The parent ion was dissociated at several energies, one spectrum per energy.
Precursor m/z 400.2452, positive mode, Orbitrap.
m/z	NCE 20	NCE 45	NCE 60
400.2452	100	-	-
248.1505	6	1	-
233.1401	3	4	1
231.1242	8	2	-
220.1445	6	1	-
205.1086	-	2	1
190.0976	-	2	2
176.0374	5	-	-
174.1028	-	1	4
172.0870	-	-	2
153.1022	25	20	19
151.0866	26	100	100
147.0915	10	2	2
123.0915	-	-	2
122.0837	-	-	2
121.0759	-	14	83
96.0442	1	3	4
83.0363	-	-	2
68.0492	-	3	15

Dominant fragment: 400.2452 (C20H30N7O2+) at low energy, 151.0866 (C8H11N2O+) at high energy.
What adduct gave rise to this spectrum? [M+H]+
What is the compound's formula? C20H29N7O2
Proposed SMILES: CNC(=O)c1nc(C)c(C)c(N2CCC(NCc3nn(C)c4c3COCC4)C2)n1
